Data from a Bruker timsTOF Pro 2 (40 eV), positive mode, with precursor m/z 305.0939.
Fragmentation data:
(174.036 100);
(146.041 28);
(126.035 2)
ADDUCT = [M+H]+
CANDIDATE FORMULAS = C15H13FN2O4 (+2.3 ppm), C11H12N8OS (+3.8 ppm), C8H22ClN4O2PS (-7.7 ppm), C10H16N4O5S (+8.2 ppm); 61 CHNOPSFCl formulas within 10 ppm
FORMULA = C15H13FN2O4
FRAGMENTS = 174.036 C10H5FNO+; 146.041 C9H5FN+
SMILES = C(=O)(O)C1COCCN1C(=O)c1cc(F)cc2cccnc12
